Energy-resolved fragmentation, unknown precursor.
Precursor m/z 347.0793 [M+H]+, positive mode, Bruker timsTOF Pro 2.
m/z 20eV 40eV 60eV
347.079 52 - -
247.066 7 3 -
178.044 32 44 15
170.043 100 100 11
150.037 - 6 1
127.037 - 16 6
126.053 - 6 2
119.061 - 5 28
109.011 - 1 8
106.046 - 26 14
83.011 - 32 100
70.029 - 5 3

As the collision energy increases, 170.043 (C5H7F3NO2+) gives way to 83.011 (C2H2F3+) as the dominant ion.
- Formula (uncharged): C13H13F3N4O2S
- Give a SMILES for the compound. O=C(NCCSc1ncn(-c2ccccc2)n1)OCC(F)(F)F
